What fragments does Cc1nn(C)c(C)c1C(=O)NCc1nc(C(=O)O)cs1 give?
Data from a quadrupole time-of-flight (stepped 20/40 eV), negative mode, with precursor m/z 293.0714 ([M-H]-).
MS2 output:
m/z, rel. int.
293.0695, 42
249.0795, 561
176.0838, 92
113.0219, 227
113.0178, 1000
Ion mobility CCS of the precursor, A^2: 174.1
